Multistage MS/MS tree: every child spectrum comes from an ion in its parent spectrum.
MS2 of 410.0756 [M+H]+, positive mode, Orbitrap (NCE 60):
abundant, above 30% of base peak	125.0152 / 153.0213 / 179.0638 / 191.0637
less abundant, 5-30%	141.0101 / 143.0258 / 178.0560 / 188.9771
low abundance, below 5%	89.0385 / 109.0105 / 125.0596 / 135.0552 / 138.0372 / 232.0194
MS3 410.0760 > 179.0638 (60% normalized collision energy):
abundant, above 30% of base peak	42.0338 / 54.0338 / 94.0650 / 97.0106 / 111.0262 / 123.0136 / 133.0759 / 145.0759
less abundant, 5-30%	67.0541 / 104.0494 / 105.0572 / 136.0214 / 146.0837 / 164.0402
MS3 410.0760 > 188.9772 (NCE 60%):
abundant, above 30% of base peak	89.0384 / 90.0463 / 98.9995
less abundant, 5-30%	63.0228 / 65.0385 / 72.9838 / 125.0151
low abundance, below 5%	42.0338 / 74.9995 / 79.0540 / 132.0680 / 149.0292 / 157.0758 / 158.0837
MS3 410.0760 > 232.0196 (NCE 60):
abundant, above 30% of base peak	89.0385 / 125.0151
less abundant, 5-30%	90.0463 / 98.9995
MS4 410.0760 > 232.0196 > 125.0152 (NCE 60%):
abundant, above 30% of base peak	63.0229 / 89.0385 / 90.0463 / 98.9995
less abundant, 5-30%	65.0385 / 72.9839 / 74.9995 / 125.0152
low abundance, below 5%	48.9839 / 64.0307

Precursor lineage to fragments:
C18H21ClN3O2S2+ -(C9H10ClNO2S)-> C9H11N2S+
C18H21ClN3O2S2+ -(C11H15N3S)-> C7H6ClO2S+
C18H21ClN3O2S2+ -(C9H10N2S)-> C9H11ClNO2S+ -(C2H5NO2S)-> C7H6Cl+
formula	C18H20ClN3O2S2
smiles	Cc1nn(CCNS(=O)(=O)c2cccc(Cl)c2C)c(C)c1-c1ccsc1
